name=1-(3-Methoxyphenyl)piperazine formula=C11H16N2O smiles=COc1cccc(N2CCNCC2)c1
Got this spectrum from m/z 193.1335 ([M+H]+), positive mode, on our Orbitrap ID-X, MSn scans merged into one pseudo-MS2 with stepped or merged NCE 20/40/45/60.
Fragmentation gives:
193.133 / 100 "C11H17N2O+"; 150.091 / 71 "C9H12NO+"; 118.065 / 17 "C8H8N+"; 106.065 / 17 "C7H8N+"; 135.068 / 15 "C8H9NO+"; 119.073 / 13 "C8H9N+"; 91.054 / 13 "C7H7+"; 107.073 / 11 "C7H9N+"
